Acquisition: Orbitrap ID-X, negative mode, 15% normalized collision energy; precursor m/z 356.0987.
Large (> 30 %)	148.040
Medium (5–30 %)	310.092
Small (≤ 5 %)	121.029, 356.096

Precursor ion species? [M+HCOO]-
Which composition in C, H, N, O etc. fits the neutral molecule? C14H17NO7
Parent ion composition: C15H18NO9-
Compound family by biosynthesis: Amino acids and Peptides / Amino acid glycosides / Cyanogenic glycosides
Functional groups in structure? phenol; alcohol; nitrile; glycoside; benzene ring
Molecular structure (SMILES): N#CCc1ccc(O)cc1OC1OC(CO)C(O)C(O)C1O
Common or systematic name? Ehretioside B
List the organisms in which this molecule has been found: Ehretia philippinensis
